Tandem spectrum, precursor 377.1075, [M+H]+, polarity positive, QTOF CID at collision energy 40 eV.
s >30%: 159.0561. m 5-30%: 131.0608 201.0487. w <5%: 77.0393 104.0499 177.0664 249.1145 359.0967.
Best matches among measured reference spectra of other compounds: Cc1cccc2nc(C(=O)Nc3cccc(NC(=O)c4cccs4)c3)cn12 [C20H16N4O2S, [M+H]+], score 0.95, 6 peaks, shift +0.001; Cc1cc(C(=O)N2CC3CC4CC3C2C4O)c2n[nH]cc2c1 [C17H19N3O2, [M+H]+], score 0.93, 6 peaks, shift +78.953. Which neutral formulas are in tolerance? C20H16N4O2S (+2.2 ppm), C11H22ClFN4O5S (+5.0 ppm), C13H17FN4O8 (-7.5 ppm); 145 CHNOPSFCl formulas within 10 ppm. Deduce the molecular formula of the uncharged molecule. C20H16N4O2S. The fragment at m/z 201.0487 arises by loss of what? C9H8N2O2. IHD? 15. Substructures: amide; benzene ring; pyridine; thiophene; imidazole. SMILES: Cc1ccn2cc(C(=O)Nc3cccc(NC(=O)c4cccs4)c3)nc2c1. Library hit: 7-methyl-N-[3-(thiophene-2-amido)phenyl]imidazo[1,2-a]pyridine-2-carboxamide.
